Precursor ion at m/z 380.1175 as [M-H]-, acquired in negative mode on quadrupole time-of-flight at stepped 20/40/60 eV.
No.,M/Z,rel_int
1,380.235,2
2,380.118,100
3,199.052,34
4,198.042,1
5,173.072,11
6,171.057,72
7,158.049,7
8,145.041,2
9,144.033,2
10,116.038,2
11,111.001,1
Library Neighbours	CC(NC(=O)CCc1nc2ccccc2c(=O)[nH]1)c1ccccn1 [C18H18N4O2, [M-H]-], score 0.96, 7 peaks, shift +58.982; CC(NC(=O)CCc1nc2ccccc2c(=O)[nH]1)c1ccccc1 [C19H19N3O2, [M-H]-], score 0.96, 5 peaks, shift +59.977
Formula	C21H20ClN3O2
Precursor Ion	C21H19ClN3O2-
Smiles	c1cccc2c(=O)[nH]c(CCC(=O)NC(c3ccc(Cl)cc3)C3CC3)nc12
Name	N-[(4-chlorophenyl)(cyclopropyl)methyl]-3-(4-oxo-3,4-dihydroquinazolin-2-yl)propanamide
